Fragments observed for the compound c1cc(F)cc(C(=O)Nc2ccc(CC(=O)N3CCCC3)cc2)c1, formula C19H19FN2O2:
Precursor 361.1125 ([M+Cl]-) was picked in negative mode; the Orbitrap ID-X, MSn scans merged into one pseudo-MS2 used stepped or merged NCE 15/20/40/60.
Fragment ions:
>30%: [144.002, 314.990, 325.135 [C19H18FN2O2-]]
5-30%: [75.024 [C6H3-], 95.030 [C6H4F-], 229.098 [C13H13N2O2-], 295.103]
